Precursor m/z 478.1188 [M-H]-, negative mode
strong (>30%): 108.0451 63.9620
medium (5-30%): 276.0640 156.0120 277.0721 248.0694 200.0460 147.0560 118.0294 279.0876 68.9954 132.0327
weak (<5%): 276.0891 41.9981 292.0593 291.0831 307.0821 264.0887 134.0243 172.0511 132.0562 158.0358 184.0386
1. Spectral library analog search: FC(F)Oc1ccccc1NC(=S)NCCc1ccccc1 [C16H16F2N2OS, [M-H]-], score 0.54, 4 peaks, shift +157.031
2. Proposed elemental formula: C23H21N5O5S
3. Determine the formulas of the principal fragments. 279.0876 C15H11N4O2-, 277.0721 C15H9N4O2-, 156.0120 C6H6NO2S-, 63.9620 O2S-
4. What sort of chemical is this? Organoheterocyclic compounds > Diazines > Pyrimidines and pyrimidine derivatives
5. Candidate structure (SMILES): COc1ccccc1Oc1c(NS(=O)(=O)c2ccc(C)cn2)nc(-c2ccncc2)nc1OC
6. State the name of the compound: Avosentan
7. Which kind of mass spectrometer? Orbitrap ID-X
8. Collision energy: NCE 60%
